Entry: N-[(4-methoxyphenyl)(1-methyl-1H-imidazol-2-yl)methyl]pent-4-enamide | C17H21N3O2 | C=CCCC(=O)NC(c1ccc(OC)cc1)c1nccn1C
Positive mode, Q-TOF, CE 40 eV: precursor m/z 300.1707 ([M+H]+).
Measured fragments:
201.1029 100 "C12H13N2O+" | 186.0794 79 "C11H10N2O+" | 185.0716 7 "C11H9N2O+" | 170.0844 62 "C11H10N2+" | 160.0762 6 "C10H10NO+" | 158.0842 23 "C10H10N2+" | 157.0767 11 "C10H9N2+" | 155.0611 3 "C10H7N2+" | 136.0763 5 "C8H10NO+" | 132.0685 3 | 83.0606 4 "C4H7N2+"
